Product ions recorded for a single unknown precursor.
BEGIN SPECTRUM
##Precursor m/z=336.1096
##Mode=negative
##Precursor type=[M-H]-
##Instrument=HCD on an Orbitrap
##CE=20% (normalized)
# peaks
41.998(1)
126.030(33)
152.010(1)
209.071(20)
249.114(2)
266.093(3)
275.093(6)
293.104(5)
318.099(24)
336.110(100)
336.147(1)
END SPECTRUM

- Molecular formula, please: C17H15N5O3
- Detected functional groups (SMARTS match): amide; aniline nitrogen; benzene ring; pyrimidine
- Name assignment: 5-amino-2,6-dioxo-N-[2-(phenylamino)phenyl]-1,2,3,6-tetrahydropyrimidine-4-carboxamide
- Structure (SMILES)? Nc1c(C(=O)Nc2ccccc2Nc2ccccc2)[nH]c(=O)[nH]c1=O
